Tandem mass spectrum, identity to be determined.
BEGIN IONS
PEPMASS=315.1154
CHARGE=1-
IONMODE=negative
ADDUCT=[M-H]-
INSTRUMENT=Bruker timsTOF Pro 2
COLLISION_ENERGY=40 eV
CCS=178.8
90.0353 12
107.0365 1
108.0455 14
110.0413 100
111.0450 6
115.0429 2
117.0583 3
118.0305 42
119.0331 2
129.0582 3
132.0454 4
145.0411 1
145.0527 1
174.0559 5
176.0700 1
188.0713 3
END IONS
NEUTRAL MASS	316.1223
PRECURSOR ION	C17H16FN2O3-
FRAGMENTS	174.0559 C10H8NO2-; 110.0413 C6H5FN-; 90.0353 C6H4N-
FORMULA	C17H17FN2O3
RDBE	10
GROUPS	ester; amide; methoxy; aniline nitrogen; benzene ring; aryl fluoride
NAME	methyl 3-({[(2-fluorophenyl)carbamoyl]methyl}amino)-4-methylbenzoate
SMILES	COC(=O)c1ccc(C)c(NCC(=O)Nc2ccccc2F)c1
